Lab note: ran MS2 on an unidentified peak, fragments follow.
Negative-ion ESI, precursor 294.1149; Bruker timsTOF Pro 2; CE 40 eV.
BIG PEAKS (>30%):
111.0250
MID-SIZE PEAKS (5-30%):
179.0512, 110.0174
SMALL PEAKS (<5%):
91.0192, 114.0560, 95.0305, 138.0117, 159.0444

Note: [M-H]- assumed; M = 294.1149 + 1.0073 = 295.1222 Da.
Formula: C15H18FNO4, +0.6 ppm, RDBE 7 (one of 27 candidates at 10 ppm).
The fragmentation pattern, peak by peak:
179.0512 C10H8FO2-, loss of C5H9NO2
114.0560 C5H8NO2-, loss of C10H9FO2
111.0250 C6H4FO-, loss of C9H13NO3
110.0174 C6H3FO-, loss of C9H14NO3
91.0192 C6H3O-, loss of C9H14FNO3
Substructures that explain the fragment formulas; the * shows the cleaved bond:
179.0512 *C(=O)C(CC)Oc1ccccc1F
114.0560 *N1CCCC1C(=O)O
111.0250 *Oc1ccccc1F
110.0174 *Oc1ccccc1F
Best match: OC(=O)C1CCCN1C(=O)C(CC)Oc1ccccc1F [C15H18FNO4]
